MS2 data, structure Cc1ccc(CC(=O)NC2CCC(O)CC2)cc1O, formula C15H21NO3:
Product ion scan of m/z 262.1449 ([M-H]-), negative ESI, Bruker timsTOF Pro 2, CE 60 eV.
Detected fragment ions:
  106.043 | 100 (C7H6O-)
  121.066 | 53 (C8H9O-)
  79.056 | 4 (C6H7-)
  119.050 | 3 (C8H7O-)
  120.058 | 3 (C8H8O-)
